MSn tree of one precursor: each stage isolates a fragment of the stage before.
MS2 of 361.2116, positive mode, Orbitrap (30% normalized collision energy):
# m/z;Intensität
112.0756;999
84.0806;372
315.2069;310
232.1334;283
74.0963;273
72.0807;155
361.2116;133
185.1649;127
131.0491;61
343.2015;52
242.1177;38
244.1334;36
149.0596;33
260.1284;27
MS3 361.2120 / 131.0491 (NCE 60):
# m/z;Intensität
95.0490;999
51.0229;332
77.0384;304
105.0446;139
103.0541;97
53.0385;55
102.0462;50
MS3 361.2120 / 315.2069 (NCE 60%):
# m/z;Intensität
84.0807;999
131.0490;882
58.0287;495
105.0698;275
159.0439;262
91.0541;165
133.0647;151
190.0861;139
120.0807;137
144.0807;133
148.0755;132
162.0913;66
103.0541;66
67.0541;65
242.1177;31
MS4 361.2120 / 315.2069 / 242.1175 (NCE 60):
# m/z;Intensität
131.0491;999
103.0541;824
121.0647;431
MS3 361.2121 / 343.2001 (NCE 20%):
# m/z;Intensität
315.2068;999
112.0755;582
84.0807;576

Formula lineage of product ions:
C20H29N2O4+, minus C11H22N2O3 gives C9H7O+
C20H29N2O4+, minus CH2O2 gives C19H27N2O2+, minus C4H11N gives C15H16NO2+
C20H29N2O4+, minus H2O gives C20H27N2O3+
adduct: [M+H]+
formula: C20H28N2O4
smiles: CC(C)N(C)C(=O)C1CCN(C(=O)CCc2ccc(C(=O)O)cc2)CC1
